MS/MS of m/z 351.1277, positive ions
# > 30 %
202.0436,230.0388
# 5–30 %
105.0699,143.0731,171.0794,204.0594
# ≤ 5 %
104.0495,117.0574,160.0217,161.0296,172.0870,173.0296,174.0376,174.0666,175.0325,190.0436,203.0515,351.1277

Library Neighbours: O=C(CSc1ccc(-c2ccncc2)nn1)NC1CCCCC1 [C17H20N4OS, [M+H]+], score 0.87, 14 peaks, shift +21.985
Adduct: [M+H]+
Formula: C19H18N4OS
Smiles: n1nc(SCC(=O)NCc2ccc(C)cc2)ccc1-c1ccncc1
Instrument: Orbitrap ID-X
Collision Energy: NCE 45%
